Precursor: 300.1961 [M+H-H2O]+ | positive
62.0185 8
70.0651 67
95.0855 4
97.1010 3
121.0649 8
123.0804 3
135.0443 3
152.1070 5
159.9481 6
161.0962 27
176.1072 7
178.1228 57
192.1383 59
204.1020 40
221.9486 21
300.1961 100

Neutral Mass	317.1991
Formula	C19H27NO3
Precursor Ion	C19H26NO2+
Fragments	204.1020 C12H14NO2+; 192.1383 C12H18NO+; 178.1228 C11H16NO+; 161.0962 C11H13O+; 70.0651 C4H8N+
Rdbe	7
Smiles	C1CCCCC1(O)CC(=O)N1CCCC1c1ccccc1OC
Instrument	Orbitrap ID-X
Collision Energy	NCE 20
